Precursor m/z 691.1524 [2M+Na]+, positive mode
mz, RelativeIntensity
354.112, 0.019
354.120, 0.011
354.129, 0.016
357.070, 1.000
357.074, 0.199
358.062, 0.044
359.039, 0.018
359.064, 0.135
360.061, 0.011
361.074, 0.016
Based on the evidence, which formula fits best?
C16H18N2O2S2
How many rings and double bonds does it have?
9
Which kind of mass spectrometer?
Bruker timsTOF Pro 2
Energy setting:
20 eV
CCS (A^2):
250.1
